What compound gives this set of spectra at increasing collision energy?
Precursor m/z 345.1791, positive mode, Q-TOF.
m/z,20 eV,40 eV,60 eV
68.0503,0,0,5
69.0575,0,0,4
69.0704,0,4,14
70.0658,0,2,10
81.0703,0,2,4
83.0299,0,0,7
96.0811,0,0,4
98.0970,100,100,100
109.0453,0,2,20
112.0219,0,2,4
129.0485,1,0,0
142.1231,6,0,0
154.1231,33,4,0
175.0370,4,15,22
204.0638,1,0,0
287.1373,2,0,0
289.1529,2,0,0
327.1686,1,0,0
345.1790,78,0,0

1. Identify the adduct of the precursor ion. [M+H]+
2. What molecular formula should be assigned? C17H23F3N2O2
3. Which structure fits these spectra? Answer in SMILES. c1(CNC2CCN(C(=O)CC)CC2C)cccc(OC(F)(F)F)c1
4. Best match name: 1-[3-methyl-4-({[3-(trifluoromethoxy)phenyl]methyl}amino)piperidin-1-yl]propan-1-one
